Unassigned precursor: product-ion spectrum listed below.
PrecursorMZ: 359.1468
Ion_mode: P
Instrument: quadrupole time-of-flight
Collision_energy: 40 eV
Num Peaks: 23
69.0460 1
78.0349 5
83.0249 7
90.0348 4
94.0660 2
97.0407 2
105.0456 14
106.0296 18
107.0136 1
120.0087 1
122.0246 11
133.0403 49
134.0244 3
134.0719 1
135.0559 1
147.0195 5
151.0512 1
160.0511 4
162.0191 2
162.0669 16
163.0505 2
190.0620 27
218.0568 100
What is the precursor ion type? [M+H]+. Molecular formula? C16H18N6O4. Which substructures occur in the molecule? amide, pyridine. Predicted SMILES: Cc1noc(COc2ccc(C(=O)N(C)C(C)c3nc(C)no3)cn2)n1.
